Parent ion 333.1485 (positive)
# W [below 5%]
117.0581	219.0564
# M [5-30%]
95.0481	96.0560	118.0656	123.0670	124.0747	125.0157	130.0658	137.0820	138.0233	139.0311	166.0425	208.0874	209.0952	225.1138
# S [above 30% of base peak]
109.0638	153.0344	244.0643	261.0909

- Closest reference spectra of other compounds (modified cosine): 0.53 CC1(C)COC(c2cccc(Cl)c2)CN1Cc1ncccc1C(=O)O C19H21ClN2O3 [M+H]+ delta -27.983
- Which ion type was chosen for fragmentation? [M+H]+
- Formula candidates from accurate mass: C17H21ClN4O (+2.5 ppm), C16H21N4O2P (+3.0 ppm), C12H26FO7P (+3.6 ppm), C15H25FN2OS2 (+6.0 ppm); 58 CHNOPSFCl formulas within 10 ppm
- Which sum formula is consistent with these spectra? C17H21ClN4O
- Does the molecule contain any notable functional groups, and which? tertiary amine, benzene ring, morpholine, pyrimidine, aryl chloride
- Molecular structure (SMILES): CC1(C)COC(c2ccccc2Cl)CN1Cc1nccc(N)n1
- Instrument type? Bruker timsTOF Pro 2
- CE: 40 eV
- Collision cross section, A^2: 177.1
